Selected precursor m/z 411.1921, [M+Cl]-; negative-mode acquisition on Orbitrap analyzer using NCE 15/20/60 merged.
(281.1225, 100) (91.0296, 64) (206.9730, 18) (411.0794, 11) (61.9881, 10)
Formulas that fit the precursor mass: C20H31F3O3 (+0.4 ppm), C18H28N6O3 (+1.1 ppm), C23H33FOS (-2.4 ppm), C13H29ClN10O (+3.4 ppm), C12H29N10O2P (+3.8 ppm); 21 CHNOPSFCl formulas within 5 ppm
From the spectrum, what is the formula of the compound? C18H28N6O3
MS2 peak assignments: 91.0296 C5H3N2-
Annotation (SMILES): Cc1nn(CCO)c(C)c1CNC1CCN(c2cc(=O)n(C)c(=O)n2C)C1
